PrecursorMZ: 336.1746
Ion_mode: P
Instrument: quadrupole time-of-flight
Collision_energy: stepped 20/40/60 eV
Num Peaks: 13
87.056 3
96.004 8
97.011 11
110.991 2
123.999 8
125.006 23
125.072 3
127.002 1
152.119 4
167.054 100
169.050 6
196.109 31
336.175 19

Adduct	[M+H]+
Neutral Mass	335.1667
Candidate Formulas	C25H21N (-0.2 ppm), C17H25N3O2S (+1.7 ppm), C15H27FNO4P (+3.4 ppm), C12H26ClN7S (+4.3 ppm); 36 CHNOPSFCl formulas within 10 ppm
Formula	C17H25N3O2S
Smiles	CC(C)Cc1ccc(C(=O)N2CCC(N3CCNC3=O)CC2)s1
